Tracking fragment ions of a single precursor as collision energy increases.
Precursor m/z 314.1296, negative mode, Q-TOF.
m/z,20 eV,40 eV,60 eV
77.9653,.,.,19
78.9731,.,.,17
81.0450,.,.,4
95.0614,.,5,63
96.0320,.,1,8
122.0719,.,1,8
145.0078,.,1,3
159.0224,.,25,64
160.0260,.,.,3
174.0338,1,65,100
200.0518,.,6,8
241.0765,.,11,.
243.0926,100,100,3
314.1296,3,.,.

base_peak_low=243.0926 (C9H15N4O2S-); base_peak_high=174.0338 (C5H8N3O2S-)
ADDUCT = [M-H]-
FRAGMENTS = 243.0926 C9H15N4O2S-, 241.0765 C9H13N4O2S-, 174.0338 C5H8N3O2S-, 159.0224 C5H7N2O2S-, 95.0614 C5H7N2-, 78.9731 HNO2S-, 77.9653 NO2S-
FORMULA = C12H21N5O3S
SMILES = S(=O)(=O)(NC1CCN(C(=O)NCC)C1)c1cn(C)c(C)n1
